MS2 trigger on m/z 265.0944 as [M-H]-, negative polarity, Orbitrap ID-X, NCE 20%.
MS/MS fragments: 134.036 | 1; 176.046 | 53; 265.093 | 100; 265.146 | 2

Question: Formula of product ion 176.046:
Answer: C8H6N3O2-
Question: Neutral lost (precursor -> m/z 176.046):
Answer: C3H7NO2
Question: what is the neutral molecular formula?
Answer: C11H14N4O4
Question: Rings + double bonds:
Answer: 7
Question: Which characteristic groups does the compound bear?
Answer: alcohol; secondary amine; pyrrolidine; pyrimidine
Question: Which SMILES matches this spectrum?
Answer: O=c1nc[nH]c2c(C3NC(CO)C(O)C3O)c[nH]c12
Question: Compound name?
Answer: Forodesine
